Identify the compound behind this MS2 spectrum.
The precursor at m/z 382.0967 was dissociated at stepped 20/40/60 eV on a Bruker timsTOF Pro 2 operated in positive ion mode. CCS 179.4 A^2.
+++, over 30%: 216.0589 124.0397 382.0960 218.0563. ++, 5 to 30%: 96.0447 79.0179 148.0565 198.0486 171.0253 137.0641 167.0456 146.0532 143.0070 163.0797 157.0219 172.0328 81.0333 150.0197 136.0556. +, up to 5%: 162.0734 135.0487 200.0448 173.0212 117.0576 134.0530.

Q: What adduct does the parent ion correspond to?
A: [M+H]+
Q: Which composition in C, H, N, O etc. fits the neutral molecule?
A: C17H17ClFN3O4
Q: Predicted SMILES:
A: NC(=O)c1ccc(CNC(=O)N2CCOC(c3ccc(F)c(Cl)c3)C2)o1
